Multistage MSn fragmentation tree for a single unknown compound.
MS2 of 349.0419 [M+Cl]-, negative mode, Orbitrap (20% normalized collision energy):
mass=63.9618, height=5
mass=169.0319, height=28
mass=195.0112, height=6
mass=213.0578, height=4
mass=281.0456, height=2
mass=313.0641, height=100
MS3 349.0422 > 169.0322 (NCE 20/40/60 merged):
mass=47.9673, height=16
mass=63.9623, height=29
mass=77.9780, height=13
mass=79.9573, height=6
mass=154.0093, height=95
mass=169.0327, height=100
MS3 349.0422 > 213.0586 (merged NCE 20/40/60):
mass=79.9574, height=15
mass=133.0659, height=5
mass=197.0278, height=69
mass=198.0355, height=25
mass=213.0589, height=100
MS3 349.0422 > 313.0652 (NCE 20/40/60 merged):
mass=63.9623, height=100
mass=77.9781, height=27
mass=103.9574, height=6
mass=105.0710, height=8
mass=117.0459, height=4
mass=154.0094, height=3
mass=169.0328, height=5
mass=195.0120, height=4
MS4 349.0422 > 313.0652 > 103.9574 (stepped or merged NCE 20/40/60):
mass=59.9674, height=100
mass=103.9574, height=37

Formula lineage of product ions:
C16H14ClN2O3S- -(C8H5ClN2O)-> C8H9O2S-
C16H14ClN2O3S- -(ClH)-> C16H13N2O3S- -(C14H13N2)-> C2O3S-
Formula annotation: C16H14N2O3S. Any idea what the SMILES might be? N#Cc1ccc(NC(=O)CS(=O)(=O)Cc2ccccc2)cc1.
